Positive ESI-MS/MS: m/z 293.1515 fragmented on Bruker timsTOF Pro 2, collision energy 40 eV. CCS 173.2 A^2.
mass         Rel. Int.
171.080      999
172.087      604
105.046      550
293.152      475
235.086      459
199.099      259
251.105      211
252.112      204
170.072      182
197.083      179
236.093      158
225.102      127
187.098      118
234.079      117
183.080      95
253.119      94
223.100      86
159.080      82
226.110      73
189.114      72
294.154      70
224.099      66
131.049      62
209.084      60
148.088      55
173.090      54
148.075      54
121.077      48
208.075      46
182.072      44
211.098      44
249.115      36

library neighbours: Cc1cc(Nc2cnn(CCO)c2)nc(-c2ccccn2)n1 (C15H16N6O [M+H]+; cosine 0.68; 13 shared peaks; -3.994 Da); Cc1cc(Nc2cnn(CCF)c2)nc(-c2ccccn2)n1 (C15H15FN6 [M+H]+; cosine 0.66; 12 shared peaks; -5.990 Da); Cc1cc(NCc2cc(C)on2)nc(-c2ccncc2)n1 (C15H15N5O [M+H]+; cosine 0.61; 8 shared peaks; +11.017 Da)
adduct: [M+H]+
formula: C16H16N6
fragments: 252.112 C13H12N6+; 251.105 C13H11N6+; 235.086 C13H9N5+; 199.099 C11H11N4+; 172.087 C10H10N3+; 171.080 C10H9N3+; 170.072 C10H8N3+; 105.046 C6H5N2+
smiles: C=CCn1cc(Nc2cc(C)nc(-c3ccccn3)n2)cn1
